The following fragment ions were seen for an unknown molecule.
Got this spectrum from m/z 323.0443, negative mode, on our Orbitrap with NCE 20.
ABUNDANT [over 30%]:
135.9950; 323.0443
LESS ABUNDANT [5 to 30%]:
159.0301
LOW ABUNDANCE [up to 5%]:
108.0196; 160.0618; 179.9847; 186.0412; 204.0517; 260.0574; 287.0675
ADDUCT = [M-H]-
FORMULA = C15H9ClN6O
SMILES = N#Cc1ccc(Cl)c(C(=O)Nc2cnn(-c3ncccn3)c2)c1
